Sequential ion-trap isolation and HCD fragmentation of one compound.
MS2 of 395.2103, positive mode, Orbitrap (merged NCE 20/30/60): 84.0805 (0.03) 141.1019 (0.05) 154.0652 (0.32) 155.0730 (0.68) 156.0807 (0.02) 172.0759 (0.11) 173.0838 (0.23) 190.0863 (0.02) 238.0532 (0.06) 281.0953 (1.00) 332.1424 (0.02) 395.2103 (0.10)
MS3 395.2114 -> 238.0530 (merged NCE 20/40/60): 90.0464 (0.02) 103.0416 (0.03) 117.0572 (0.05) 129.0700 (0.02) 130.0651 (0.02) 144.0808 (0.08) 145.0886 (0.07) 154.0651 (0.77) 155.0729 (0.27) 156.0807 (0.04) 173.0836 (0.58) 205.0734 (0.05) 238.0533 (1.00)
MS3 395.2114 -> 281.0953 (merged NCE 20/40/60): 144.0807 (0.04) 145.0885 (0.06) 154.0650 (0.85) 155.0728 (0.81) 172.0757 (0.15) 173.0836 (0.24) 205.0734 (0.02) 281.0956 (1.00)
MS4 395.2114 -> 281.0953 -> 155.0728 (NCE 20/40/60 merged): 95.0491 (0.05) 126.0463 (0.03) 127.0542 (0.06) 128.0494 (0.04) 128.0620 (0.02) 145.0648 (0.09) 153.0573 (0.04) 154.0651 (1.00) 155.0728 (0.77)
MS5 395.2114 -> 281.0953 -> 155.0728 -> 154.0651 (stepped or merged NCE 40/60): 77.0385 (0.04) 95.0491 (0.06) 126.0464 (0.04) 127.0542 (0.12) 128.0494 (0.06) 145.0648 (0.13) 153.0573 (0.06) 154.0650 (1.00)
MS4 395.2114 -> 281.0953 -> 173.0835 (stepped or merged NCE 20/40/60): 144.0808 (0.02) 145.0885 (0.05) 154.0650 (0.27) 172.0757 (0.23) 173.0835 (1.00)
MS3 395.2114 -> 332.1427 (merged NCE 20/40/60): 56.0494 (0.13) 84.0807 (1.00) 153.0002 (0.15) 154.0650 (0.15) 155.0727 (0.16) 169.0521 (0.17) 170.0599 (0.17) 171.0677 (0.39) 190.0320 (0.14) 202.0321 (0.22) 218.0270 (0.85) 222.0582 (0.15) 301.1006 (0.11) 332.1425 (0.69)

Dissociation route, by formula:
C19H31N4O3S+ -(C8H19N3)-> C11H12NO3S+
C19H31N4O3S+ -(C6H14N2)-> C13H17N2O3S+ -(C2H6NO2S)-> C11H11NO+
C19H31N4O3S+ -(C2H9NO)-> C17H22N3O2S+
Which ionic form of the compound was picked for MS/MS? [M+H]+. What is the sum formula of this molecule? C19H30N4O3S. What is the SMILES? N(C)C1CCCN(C(=O)c2cc(S(=O)(=O)N(C)C)ccc2N2CCCC2)C1.
